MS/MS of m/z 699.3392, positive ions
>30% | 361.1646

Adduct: [2M+Na]+
Formula: C19H22N4O2
Fragments: 361.1646 C19H22N4NaO2+
Instrument: Bruker timsTOF Pro 2
Collision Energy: 20 eV
Ccs: 258.7
